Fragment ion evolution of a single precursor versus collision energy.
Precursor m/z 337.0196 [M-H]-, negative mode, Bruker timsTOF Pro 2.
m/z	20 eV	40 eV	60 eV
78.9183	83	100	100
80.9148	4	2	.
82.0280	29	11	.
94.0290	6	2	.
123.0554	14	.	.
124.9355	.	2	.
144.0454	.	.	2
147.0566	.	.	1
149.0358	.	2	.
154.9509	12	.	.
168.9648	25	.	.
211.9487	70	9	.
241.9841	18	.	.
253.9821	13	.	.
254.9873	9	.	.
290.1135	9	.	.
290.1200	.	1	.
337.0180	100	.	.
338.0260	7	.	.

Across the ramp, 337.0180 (C14H14BrN2O3-) is the base peak at the low end and 78.9183 (Br-) at the high end.
Q: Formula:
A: C14H15BrN2O3
Q: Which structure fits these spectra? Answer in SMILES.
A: Cc1cc(CN(C)Cc2ccc(C(=O)O)cc2Br)no1
